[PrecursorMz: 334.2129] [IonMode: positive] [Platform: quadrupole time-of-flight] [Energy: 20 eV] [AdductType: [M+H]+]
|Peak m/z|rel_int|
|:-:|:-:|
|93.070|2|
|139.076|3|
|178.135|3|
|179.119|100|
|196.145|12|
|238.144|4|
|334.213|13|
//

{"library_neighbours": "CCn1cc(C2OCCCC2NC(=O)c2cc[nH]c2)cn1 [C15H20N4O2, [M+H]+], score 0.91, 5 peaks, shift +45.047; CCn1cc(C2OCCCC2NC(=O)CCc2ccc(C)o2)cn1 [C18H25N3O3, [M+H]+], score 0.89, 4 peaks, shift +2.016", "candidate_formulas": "C11H27N9OS (-0.9 ppm), C18H27N3O3 (+1.1 ppm), C13H28ClN7O (+3.7 ppm), C13H27F4N3O2 (+5.1 ppm), C15H31N3O3S (-9.0 ppm); 17 CHNOPSFCl formulas within 10 ppm", "formula": "C18H27N3O3", "smiles": "CCn1cc(C2OCCCC2NC(=O)C2CC23CCOCC3)cn1"}
